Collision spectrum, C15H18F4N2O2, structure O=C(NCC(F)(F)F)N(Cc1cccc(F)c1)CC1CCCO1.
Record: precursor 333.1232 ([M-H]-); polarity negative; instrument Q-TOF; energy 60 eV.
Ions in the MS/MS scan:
Big peaks	95.031 75.024 109.046 76.001 103.997
Mid-size peaks	134.041 89.040
Small peaks	134.057
